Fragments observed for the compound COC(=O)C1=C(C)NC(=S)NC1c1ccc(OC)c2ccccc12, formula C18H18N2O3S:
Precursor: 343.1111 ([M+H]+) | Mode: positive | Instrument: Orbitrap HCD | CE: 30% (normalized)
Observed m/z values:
185.0379 41 C7H9N2O2S+
203.0525 13
208.0884 6 C15H12O+
211.0754 7
235.0754 96 C16H11O2+
252.0776 21 C16H12O3+
252.1023 21 C16H14NO2+
267.1016 100 C17H15O3+
